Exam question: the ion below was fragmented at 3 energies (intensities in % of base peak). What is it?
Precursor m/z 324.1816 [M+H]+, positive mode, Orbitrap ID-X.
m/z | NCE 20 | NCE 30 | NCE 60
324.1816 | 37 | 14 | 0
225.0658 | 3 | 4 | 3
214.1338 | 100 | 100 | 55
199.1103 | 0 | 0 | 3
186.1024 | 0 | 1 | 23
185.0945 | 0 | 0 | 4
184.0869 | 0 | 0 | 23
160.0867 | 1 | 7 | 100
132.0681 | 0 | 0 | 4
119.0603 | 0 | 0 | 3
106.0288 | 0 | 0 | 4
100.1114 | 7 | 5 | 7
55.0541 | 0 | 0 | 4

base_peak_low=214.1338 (C13H16N3+); base_peak_high=160.0867 (C9H10N3+)
Q: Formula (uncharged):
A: C18H21N5O
Q: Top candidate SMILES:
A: C1(COc2ccc(C)nn2)CCN(c2nc3ccccc3n2C)C1
